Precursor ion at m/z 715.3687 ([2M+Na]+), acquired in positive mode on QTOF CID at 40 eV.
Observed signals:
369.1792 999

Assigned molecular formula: C19H26N2O4
Annotated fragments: 369.1792 C19H26N2NaO4+
